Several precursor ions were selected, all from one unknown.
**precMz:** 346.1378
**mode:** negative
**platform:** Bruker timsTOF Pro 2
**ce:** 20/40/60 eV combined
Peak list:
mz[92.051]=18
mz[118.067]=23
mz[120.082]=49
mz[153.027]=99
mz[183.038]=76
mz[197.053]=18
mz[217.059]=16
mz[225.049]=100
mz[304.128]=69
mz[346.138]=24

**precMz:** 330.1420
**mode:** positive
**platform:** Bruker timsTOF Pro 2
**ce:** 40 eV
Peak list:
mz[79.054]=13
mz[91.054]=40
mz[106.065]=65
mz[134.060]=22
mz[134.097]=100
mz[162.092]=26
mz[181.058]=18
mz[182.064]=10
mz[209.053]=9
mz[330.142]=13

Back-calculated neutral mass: 347.1451 from 346.1378 as [M-H]-, 347.1453 from 330.1420 as [M+H-H2O]+.
- So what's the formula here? C18H19F2N3O2
- Which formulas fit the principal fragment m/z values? from the [M-H]- precursor, 304.128 C16H16F2N3O-; 225.049 C10H7F2N2O2-; 183.038 C8H5F2N2O-; 153.027 C7H3F2N2-; 120.082 C8H10N-
- Any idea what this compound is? 2-[(2-acetamido-4,5-difluorophenyl)amino]-N-ethyl-N-phenylacetamide
- Enter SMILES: CCN(C(=O)CNc1cc(F)c(F)cc1NC(C)=O)c1ccccc1
